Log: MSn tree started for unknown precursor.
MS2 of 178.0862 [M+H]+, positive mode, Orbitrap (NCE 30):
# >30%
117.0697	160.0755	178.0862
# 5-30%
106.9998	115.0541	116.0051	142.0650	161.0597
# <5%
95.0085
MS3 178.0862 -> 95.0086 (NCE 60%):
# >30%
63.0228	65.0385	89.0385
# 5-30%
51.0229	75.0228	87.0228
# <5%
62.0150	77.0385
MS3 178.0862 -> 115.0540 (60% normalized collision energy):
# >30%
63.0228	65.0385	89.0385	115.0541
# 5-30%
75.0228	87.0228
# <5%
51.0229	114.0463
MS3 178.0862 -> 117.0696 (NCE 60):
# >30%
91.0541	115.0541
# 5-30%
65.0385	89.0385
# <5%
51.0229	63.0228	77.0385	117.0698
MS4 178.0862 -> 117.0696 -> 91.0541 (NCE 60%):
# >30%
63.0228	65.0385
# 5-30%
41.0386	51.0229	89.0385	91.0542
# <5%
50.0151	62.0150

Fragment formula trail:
C10H12NO2+ -(CH5NO2)-> C9H7+
C10H12NO2+ -(CH3NO2)-> C9H9+ -(C2H2)-> C7H7+
Elemental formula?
C10H11NO2
Give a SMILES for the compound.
O=C(O)c1cccc2c1CCNC2
